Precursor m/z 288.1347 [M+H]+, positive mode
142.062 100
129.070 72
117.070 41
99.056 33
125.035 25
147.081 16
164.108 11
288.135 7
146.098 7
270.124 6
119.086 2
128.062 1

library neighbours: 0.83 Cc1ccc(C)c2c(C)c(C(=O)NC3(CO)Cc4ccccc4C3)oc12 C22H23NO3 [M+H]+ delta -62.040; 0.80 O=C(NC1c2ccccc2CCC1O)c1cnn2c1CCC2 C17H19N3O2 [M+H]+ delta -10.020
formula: C15H17N3O3
smiles: Cc1cc(NC(=O)NC2(CO)Cc3ccccc3C2)no1
instrument: Bruker timsTOF Pro 2
collision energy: 20 eV
ccs: 165.1
